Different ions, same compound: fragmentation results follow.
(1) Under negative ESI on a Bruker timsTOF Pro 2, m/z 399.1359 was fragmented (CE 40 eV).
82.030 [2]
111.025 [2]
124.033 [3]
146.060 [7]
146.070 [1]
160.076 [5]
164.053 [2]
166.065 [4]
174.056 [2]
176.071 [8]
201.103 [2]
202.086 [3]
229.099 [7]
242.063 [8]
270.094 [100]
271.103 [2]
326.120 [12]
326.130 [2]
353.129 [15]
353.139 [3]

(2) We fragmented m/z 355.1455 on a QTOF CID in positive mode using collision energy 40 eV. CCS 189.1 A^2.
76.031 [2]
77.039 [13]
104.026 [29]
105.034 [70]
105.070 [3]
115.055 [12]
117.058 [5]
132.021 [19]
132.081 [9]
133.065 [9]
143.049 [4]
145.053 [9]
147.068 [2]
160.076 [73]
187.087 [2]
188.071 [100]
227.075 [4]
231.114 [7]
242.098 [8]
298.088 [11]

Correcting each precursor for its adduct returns 354.1377 from 399.1359 as [M+HCOO]-; 354.1382 from 355.1455 as [M+H]+.
Question: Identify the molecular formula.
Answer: C20H19FN2O3
Question: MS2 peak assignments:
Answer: from the [M+HCOO]- precursor, 353.129 C20H18FN2O3-, 326.120 C19H17FNO3-, 270.094 C16H13FNO2-, 242.063 C14H9FNO2-, 176.071 C10H10NO2-
Question: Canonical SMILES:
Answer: O=C(NC1CC1)c1ccc(C(=O)N2CCOc3ccc(F)cc3C2)cc1
